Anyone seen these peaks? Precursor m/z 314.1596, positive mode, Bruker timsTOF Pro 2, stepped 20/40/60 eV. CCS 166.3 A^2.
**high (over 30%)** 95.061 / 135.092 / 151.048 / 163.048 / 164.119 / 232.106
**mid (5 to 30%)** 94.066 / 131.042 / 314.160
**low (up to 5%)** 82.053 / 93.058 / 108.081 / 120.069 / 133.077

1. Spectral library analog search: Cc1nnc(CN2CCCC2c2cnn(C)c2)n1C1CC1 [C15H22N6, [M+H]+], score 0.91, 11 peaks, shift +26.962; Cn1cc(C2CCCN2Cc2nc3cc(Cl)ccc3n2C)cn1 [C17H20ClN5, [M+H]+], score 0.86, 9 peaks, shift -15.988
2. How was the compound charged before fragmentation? [M+H]+
3. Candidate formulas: C11H19F4N5O (-0.8 ppm), C11H20ClN9 (-2.2 ppm), C14H18F3N5 (+2.9 ppm), C11H25ClFN5S (+6.4 ppm), C13H22F3NO4 (+7.1 ppm); 24 CHNOPSFCl formulas within 10 ppm
4. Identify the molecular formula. C14H18F3N5
5. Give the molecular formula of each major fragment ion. 232.106 C10H13F3N3+, 164.119 C9H14N3+, 163.048 C6H6F3N2+, 151.048 C5H6F3N2+, 135.092 C8H11N2+, 131.042 C5H5F2N2+, 95.061 C5H7N2+, 94.066 C6H8N+
6. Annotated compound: 1-methyl-4-(1-{[1-(2,2,2-trifluoroethyl)-1H-imidazol-2-yl]methyl}pyrrolidin-2-yl)-1H-pyrazole
7. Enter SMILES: Cn1cc(C2CCCN2Cc2nccn2CC(F)(F)F)cn1
